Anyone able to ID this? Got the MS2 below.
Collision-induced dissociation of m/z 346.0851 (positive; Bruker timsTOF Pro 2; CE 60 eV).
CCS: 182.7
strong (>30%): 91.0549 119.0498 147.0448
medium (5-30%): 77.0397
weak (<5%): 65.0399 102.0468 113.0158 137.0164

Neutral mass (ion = [M+H]+): 346.0851 - 1.0073 = 345.0778 Da.
Accurate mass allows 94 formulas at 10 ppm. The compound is C18H16ClNO4 (+3.0 ppm, 11 rings plus double bonds).
Interpretation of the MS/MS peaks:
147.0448 C9H7O2+, loss of C9H10ClNO2
119.0498 C8H7O+, loss of C10H10ClNO3
102.0468 C8H6+, loss of C10H11ClNO4
91.0549 C7H7+, loss of C11H10ClNO4; benzyl/tropylium
77.0397 C6H5+, loss of C12H12ClNO4; phenyl
Assigned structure O=C(O)CC(NC(=O)c1ccc2c(c1)CCO2)c1cccc(Cl)c1; molecular formula C18H16ClNO4.
Heads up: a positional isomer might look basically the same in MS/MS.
